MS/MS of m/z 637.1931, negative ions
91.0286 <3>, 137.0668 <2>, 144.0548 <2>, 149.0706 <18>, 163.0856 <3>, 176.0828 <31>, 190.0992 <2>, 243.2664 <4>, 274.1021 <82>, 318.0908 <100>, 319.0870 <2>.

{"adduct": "[2M-H]-", "formula": "C15H17N3O3S", "fragments": "274.1021 C14H16N3OS-; 176.0828 C9H10N3O-; 149.0706 C8H9N2O-", "smiles": "COCc1ncc2c(n1)CCN(Cc1ccsc1C(=O)O)C2", "instrument": "Bruker timsTOF Pro 2", "collision_energy": "stepped 20/40/60 eV"}
